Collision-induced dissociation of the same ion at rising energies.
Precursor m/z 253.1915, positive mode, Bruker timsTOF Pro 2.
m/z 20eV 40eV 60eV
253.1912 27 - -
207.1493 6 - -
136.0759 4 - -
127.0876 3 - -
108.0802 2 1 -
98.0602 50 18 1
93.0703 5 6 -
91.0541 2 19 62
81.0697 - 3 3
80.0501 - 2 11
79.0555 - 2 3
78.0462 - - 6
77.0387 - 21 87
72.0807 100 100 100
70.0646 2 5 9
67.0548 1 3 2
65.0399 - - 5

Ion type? [M+H]+. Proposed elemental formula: C14H24N2O2. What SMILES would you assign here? C1(N(C)C(=O)NC2CC(OCC)C23CCC3)CC1.
